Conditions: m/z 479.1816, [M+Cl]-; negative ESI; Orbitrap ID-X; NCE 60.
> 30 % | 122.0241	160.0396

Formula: C21H28N6O5
Smiles: CCC(NC(=O)Nc1cnn(CC(=O)N2CC(C)OC(C)C2)c1)c1cccc([N+](=O)[O-])c1
